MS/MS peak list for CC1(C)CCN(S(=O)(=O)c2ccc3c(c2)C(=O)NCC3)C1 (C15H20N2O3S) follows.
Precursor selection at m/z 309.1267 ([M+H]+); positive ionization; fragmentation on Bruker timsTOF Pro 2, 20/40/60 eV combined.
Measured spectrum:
309.1270:999 239.0494:116 210.0217:95 146.0602:377 118.0655:208 117.0580:40 98.0967:350 91.0545:127
CCS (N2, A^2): 174.1
